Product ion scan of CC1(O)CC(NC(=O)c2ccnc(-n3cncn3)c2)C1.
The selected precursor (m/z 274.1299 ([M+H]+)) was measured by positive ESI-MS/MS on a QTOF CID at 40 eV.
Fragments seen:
mz,intensity,formula
78.0340,3,C5H4N+
91.0296,15,C5H3N2+
92.0499,3,C6H6N+
94.0291,5,C5H4NO+
118.0403,45,
119.0614,19,C7H7N2+
121.0399,3,C6H5N2O+
122.0240,4,
134.0720,8,
146.0356,100,
147.0548,5,C8H7N2O+
161.0826,84,
163.0622,19,
169.0766,6,C11H9N2+
189.0780,35,
211.0986,15,
216.0882,11,C10H10N5O+
229.1102,12,
247.1199,10,
274.1297,5,C13H16N5O2+
Ion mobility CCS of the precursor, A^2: 174.8
